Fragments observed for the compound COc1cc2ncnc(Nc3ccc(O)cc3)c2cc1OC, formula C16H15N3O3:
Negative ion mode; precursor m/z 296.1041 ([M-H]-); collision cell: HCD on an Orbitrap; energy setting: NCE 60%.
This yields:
173.023 = 37, 183.056 = 8, 192.056 = 21, 210.067 = 32,
211.051 = 32, 220.051 = 53 "C13H6N3O-", 221.059 = 8 "C13H7N3O-", 237.054 = 30,
238.062 = 100 "C13H8N3O2-", 249.054 = 11, 265.049 = 53 "C14H7N3O3-", 266.056 = 50 "C14H8N3O3-"
